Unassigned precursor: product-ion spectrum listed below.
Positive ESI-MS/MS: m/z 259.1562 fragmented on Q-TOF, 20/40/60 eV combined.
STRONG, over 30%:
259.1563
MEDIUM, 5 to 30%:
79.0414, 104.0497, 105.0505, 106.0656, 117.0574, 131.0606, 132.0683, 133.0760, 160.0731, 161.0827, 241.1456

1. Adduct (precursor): [M+H]+
2. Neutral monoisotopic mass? 258.1481
3. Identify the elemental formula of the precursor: C14H19N4O+
4. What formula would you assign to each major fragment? 241.1456 C14H17N4+, 161.0827 C8H9N4+, 79.0414 C5H5N+
5. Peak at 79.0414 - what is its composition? C5H5N+
6. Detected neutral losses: H2O (water) to 241.1456
7. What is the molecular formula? C14H18N4O
8. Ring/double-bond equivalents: 8
9. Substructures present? amide; pyridine; pyrazole
10. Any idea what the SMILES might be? CC(C)CCC(=O)Nc1cc(-c2ccncc2)n[nH]1
